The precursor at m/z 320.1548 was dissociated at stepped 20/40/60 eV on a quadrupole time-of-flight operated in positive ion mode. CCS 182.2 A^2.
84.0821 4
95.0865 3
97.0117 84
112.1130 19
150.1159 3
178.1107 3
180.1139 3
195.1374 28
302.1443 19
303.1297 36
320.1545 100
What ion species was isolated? [M+H]+. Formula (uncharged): C15H21N5OS. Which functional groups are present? amide; primary amine; piperidine; thiophene. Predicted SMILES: CC(N)C1CCCCN1C(=O)c1cn(Cc2cccs2)nn1.
